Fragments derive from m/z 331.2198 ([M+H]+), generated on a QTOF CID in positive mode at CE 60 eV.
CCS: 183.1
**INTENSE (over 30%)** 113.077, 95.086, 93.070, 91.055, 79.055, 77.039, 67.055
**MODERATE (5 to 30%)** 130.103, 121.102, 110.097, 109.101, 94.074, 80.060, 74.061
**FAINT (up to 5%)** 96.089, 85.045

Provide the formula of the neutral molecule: C17H28F2N2O2. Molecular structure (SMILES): O=C(NCC1CCC(F)(F)CC1)NC1CCOC2(CCCC2)C1.
